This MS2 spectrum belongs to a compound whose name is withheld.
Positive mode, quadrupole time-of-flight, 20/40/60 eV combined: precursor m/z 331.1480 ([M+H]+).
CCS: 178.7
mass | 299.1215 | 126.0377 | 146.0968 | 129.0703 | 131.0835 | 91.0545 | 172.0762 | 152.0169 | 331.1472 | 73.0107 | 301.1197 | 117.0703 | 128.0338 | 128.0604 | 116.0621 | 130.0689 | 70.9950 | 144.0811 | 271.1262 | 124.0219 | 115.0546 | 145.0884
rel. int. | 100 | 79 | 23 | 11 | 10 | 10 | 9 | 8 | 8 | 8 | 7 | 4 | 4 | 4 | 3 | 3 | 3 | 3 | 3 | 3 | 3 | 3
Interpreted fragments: 299.1215 C17H19N2OS+, 172.0762 C11H10NO+, 152.0169 C7H6NOS+, 146.0968 C10H12N+, 129.0703 C10H9+, 126.0377 C6H8NS+, 117.0703 C9H9+, 91.0545 C7H7+. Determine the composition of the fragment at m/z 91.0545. C7H7+. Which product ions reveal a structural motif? 91.0545 = benzyl/tropylium. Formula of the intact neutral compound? C18H22N2O2S. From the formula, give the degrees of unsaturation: 9. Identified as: 3-[2-(1-methoxyethyl)-4-methyl-1,3-thiazole-5-carbonyl]-2,3,4,5-tetrahydro-1H-3-benzazepine. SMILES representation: COC(C)c1nc(C)c(C(=O)N2CCc3ccccc3CC2)s1.
